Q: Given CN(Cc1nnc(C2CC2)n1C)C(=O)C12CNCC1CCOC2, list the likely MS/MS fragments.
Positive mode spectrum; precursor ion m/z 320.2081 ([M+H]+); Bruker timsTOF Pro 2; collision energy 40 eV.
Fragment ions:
82.0655 6 C5H8N+
97.0653 8 C6H9O+
119.0494 6 C8H7O+
121.0761 8 C7H9N2+
124.0874 100 C6H10N3+
125.0597 4 C7H9O2+
126.0918 10 C7H12NO+
134.0603 39 C8H8NO+
136.0873 26 C7H10N3+
167.1295 58 C8H15N4+
175.1234 4
217.1357 4
